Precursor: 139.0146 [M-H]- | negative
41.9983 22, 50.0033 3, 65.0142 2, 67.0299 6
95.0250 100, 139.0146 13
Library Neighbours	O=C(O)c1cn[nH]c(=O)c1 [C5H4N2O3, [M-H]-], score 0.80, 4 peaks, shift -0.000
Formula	C5H4N2O3
Fragments	95.0250 C4H3N2O-, 67.0299 C3H3N2-, 41.9983 CNO-
Diagnostic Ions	41.9983 = cyanate
Class	Diazines / Pyrazines
Smiles	n1cc(=O)[nH]cc1C(=O)O
Instrument	Orbitrap ID-X, MSn scans merged into one pseudo-MS2
Collision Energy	merged NCE 20/30/40/60
